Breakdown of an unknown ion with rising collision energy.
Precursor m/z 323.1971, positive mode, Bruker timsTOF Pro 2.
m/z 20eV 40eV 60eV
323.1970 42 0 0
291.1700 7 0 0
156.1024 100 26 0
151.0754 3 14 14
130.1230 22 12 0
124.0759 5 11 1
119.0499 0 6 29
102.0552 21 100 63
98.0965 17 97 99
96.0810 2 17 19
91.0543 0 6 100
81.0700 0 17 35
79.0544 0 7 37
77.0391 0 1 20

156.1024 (C8H14NO2+) rules the low-energy spectrum, and 91.0543 (C7H7+) rules the high-energy one.
Precursor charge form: [M+H]+. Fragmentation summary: 156.1024 C8H14NO2+; 151.0754 C9H11O2+; 130.1230 C7H16NO+; 124.0759 C7H10NO+; 119.0499 C8H7O+; 98.0965 C6H12N+; 96.0810 C6H10N+; 91.0543 C7H7+. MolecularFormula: C17H26N2O4. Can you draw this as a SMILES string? C1CC(OC)CCN(C(=O)NCCc2ccc(O)c(OC)c2)C1.
